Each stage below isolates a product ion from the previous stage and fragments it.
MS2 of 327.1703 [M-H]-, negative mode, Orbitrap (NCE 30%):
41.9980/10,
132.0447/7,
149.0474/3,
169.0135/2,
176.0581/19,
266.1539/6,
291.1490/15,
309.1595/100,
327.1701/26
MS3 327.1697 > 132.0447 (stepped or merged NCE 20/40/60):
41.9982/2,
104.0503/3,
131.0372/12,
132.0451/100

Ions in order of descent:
C19H23N2O3- -(C11H17NO2)-> C8H6NO-
{"formula": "C19H24N2O3", "name": "labetalol", "smiles": "CC(CCc1ccccc1)NCC(O)c1ccc(O)c(C(N)=O)c1"}
